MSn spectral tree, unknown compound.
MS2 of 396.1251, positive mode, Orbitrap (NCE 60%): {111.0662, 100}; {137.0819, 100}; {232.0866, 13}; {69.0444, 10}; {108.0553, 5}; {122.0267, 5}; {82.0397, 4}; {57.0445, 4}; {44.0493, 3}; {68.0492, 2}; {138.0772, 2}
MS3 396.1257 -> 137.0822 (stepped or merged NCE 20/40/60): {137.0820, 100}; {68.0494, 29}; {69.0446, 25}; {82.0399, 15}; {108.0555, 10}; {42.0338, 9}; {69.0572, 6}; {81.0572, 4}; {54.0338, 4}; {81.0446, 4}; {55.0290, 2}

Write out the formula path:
C17H23ClN5O2S+ -(C11H14ClNO2S)-> C6H9N4+
Question: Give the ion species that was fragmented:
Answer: [M+H]+
Question: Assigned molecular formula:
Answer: C17H22ClN5O2S
Question: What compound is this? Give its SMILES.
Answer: CC(NS(C)(=O)=O)c1nnc(N2CC=C(c3cccc(Cl)c3)CC2)n1C
